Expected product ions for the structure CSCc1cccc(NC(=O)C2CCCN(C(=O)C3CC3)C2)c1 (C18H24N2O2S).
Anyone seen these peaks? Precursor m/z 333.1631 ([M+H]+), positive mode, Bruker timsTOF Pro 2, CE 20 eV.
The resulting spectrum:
{333.164, 316} [C18H25N2O2S+]  {285.161, 159} [C17H21N2O2+]  {265.138, 58} [C14H21N2OS+]
{200.108, 95} [C13H14NO+]  {180.103, 999} [C10H14NO2+]  {152.108, 253} [C9H14NO+]
{112.077, 101} [C6H10NO+]  {84.082, 59} [C5H10N+]
CCS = 185.1
